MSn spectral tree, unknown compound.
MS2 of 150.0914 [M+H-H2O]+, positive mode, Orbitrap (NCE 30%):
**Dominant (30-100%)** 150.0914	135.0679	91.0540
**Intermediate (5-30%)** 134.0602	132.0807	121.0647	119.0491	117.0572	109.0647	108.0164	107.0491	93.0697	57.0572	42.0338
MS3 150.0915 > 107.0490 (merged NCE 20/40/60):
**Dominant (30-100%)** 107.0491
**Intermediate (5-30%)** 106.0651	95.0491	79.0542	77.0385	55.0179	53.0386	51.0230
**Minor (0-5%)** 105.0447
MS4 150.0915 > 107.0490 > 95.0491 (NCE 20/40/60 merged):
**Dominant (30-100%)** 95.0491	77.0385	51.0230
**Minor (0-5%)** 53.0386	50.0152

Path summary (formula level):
C9H12NO+ -(C2H5N)-> C7H7O+ -(C)-> C6H7O+
1. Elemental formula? C9H13NO2
2. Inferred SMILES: CNCC(O)c1ccc(O)cc1
3. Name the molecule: (-)-Synephrine
4. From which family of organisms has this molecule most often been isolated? Rutaceae
